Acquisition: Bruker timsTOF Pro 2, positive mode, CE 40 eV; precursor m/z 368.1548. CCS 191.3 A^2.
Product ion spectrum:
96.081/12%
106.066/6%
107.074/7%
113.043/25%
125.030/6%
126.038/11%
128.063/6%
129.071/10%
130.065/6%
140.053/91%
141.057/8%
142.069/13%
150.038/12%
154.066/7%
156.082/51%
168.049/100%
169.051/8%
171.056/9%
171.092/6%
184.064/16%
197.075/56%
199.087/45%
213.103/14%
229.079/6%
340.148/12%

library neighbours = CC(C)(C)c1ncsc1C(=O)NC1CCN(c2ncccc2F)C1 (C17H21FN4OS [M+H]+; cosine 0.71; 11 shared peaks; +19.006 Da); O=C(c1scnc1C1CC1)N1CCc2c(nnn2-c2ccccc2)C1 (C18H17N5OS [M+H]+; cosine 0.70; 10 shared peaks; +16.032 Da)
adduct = [M+H]+
candidate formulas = C19H27ClNO2P (+2.0 ppm), C19H21N5OS (+2.3 ppm), C9H25ClF2N7O2P (+3.1 ppm), C15H29NO5S2 (-3.2 ppm), C18H20F3N3O2 (-8.8 ppm); 73 CHNOPSFCl formulas within 10 ppm
formula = C19H21N5OS
fragments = 197.075 C9H13N2OS+; 168.049 C8H10NOS+; 150.038 C8H8NS+; 142.069 C7H12NS+; 140.053 C7H10NS+
groups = amide, benzene ring, thiazole
name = 4-tert-butyl-5-{1-phenyl-1H,4H,5H,6H,7H-[1,2,3]triazolo[4,5-c]pyridine-5-carbonyl}-1,3-thiazole
smiles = c1nc(C(C)(C)C)c(C(=O)N2CCc3c(nnn3-c3ccccc3)C2)s1
